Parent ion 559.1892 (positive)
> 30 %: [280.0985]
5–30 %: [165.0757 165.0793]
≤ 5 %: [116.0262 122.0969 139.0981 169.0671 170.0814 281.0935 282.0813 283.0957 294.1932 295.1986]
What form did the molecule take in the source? [2M+H]+. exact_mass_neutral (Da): 279.0902. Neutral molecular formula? C10H13N7OS. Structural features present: urea. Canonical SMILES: Cc1nnc(NC(=O)NCc2nnc3n2CCC3)s1. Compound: 3-(5-methyl-1,3,4-thiadiazol-2-yl)-1-({5H,6H,7H-pyrrolo[2,1-c][1,2,4]triazol-3-yl}methyl)urea. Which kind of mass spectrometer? Bruker timsTOF Pro 2. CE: 20 eV. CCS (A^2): 226.6.
